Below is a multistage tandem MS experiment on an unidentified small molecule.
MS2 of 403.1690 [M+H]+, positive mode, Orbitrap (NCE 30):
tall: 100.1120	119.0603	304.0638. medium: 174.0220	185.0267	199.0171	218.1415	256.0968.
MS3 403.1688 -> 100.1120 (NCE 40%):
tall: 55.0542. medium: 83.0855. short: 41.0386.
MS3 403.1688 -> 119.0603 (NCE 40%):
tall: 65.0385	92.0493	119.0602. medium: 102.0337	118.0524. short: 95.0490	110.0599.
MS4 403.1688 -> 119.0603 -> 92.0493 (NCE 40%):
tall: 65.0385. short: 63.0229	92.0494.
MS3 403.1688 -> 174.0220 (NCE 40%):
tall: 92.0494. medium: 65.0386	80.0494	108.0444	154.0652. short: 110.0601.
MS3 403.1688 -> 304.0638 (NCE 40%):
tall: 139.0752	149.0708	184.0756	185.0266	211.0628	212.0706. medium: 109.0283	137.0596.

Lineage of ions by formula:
C21H27N2O4S+ -(C15H13NO4S)-> C6H14N+
C21H27N2O4S+ -(C14H20O4S)-> C7H7N2+ -(CHN)-> C6H6N+
C21H27N2O4S+ -(C15H19NO)-> C6H8NO3S+
C21H27N2O4S+ -(C6H13N)-> C15H14NO4S+
Anyone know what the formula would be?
C21H26N2O4S
Annotated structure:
CCOc1ccc(S(=O)(=O)Nc2ccccc2C(=O)NC2CCCCC2)cc1
